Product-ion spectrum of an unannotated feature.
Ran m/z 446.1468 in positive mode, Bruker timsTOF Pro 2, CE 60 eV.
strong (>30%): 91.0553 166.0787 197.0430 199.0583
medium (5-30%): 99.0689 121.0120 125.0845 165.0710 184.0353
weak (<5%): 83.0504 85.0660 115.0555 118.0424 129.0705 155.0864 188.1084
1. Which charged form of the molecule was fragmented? [M+H]+
2. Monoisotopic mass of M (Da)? 445.1382
3. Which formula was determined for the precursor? C23H28NO4S2+
4. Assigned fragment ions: 199.0583 C13H11S+, 197.0430 C13H9S+, 125.0845 C7H11NO+, 121.0120 C7H5S+, 118.0424 C8H6O+, 99.0689 C5H9NO+, 91.0553 C7H7+
5. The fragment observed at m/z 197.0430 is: C13H9S+
6. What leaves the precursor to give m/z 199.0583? C10H17NO4S
7. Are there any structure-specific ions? 91.0553 = benzyl/tropylium
8. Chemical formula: C23H27NO4S2
9. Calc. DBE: 11
10. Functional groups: amide, thioether, benzene ring
11. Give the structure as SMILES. O=C(C(Sc1ccccc1)c1ccccc1)N(CC1CCCO1)C1CCS(=O)(=O)C1
